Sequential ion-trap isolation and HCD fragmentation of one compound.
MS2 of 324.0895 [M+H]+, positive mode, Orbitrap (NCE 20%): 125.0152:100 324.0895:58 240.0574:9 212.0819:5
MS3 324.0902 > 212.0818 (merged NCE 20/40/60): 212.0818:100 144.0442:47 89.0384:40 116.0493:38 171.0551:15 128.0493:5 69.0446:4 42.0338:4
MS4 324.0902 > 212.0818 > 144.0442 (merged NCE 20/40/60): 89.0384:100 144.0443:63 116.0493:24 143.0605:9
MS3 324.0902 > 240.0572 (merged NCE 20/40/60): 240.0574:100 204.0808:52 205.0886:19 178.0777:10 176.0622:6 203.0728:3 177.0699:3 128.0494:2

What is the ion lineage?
C18H15ClN3O+ -(C6H5Cl)-> C12H10N3O+
C18H15ClN3O+ -(C3H4N2O)-> C15H11ClN+
Determine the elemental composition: C18H14ClN3O. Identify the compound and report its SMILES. Cc1nnc(-c2cc3ccccc3n2Cc2ccccc2Cl)o1.
